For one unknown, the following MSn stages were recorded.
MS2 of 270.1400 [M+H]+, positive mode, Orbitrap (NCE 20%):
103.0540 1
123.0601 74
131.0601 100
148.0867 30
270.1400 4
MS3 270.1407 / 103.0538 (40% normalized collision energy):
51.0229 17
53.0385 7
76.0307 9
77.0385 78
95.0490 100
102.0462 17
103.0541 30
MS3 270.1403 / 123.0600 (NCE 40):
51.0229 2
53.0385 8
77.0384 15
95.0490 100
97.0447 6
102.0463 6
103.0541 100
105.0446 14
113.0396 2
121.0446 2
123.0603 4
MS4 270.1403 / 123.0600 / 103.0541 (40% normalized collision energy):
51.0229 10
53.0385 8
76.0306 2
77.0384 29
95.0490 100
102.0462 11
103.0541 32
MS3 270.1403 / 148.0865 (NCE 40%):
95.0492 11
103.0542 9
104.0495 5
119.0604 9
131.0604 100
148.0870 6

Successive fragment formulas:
C16H17FN3+, minus C8H10FN3 gives C8H7+
C16H17FN3+, minus C8H9N3 gives C8H8F+, minus FH gives C8H7+
C16H17FN3+, minus C8H7F gives C8H10N3+
Formula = C16H16FN3
Smiles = CC(NCc1ccc2cn[nH]c2c1)c1ccccc1F
